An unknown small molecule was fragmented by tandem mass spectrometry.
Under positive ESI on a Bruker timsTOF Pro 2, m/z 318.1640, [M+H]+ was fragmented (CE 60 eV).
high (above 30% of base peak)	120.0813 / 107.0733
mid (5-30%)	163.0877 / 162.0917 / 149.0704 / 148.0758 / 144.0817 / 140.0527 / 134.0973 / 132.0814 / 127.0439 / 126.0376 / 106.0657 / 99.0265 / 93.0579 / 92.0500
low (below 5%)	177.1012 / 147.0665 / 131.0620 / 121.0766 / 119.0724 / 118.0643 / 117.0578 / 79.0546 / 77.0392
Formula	C17H23N3OS
Smiles	Cc1ccc(C(=O)NCCc2sc(C)nc2C)c(C(C)C)n1
